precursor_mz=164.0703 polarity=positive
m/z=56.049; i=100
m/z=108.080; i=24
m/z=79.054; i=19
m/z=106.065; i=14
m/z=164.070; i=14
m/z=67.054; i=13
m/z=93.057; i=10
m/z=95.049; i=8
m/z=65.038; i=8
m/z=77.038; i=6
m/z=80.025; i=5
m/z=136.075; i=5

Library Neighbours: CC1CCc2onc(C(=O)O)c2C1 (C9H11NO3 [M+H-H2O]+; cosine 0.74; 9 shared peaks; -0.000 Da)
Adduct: [M+H-H2O]+
Candidate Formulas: C7H13F2NS (-0.5 ppm), C9H11NO3 (-1.7 ppm), C4H12ClN5O (+3.0 ppm)
Formula: C9H11NO3
Fragments: 108.080 C7H10N+; 106.065 C7H8N+; 93.057 C6H7N+
Rdbe: 5
Smiles: Cc1cc(C)n(C)c(=O)c1C(=O)O
Instrument: Orbitrap ID-X
Collision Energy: NCE 45
